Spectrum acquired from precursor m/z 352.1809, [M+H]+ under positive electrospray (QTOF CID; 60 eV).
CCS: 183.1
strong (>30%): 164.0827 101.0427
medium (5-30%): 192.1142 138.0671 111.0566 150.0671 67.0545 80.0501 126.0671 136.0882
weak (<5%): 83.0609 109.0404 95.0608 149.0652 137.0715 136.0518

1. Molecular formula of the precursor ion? C16H26N5O2S+
2. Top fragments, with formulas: 192.1142 C10H14N3O+, 164.0827 C8H10N3O+, 150.0671 C7H8N3O+, 138.0671 C6H8N3O+, 111.0566 C5H7N2O+, 101.0427 C5H9S+, 80.0501 C5H6N+, 67.0545 C5H7+
3. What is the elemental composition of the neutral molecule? C16H25N5O2S
4. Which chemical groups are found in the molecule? aniline nitrogen, urea, thioether, piperidine
5. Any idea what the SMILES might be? Cn1ccnc(N2CCCC(NC(=O)NCC3CCCS3)C2)c1=O
